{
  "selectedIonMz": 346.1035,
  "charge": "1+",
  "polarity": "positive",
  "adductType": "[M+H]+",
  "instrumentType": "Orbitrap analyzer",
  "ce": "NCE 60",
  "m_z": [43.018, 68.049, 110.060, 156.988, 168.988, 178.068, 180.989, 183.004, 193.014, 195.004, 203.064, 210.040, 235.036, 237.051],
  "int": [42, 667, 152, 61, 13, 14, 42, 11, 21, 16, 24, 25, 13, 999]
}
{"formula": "C17H19N3OS2", "smiles": "Cc1noc(C)c1CSc1ncnc2sc3c(c12)CCCCC3", "name": "4-{[(3,5-dimethyl-4-isoxazolyl)methyl]sulfanyl}-6,7,8,9-tetrahydro-5H-cyclohepta[4,5]thieno[2,3-d]pyrimidine"}
